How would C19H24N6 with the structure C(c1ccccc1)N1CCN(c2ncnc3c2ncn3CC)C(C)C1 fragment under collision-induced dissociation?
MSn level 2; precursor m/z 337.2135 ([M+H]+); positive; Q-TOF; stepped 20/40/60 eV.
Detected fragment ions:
[91.055,40] C7H7+
[119.036,2] C5H3N4+
[135.067,5] C6H7N4+
[136.063,5] C5H6N5+
[162.079,11] C7H8N5+
[164.094,10] C7H10N5+
[176.094,10] C8H10N5+
[188.094,4] C9H10N5+
[190.109,38] C9H12N5+
[202.110,2] C10H12N5+
[204.125,66] C10H14N5+
[230.140,9] C12H16N5+
[245.151,5] C12H17N6+
[337.214,100] C19H25N6+
